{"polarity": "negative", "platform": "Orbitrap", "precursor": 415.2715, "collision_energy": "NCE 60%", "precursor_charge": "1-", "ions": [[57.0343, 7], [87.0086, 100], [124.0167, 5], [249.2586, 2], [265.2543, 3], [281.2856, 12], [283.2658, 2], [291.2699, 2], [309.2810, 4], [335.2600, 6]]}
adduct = [M-H]-
formula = C22H40O7
precursor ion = C22H39O7-
class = Organic acids and derivatives > Carboxylic acids and derivatives
smiles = C(=O)(O)C(CCCCCCCCCCCCCCCC)C(O)(CC(=O)O)C(=O)O
name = Agaric acid
reported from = Ischnoderma benzoinum
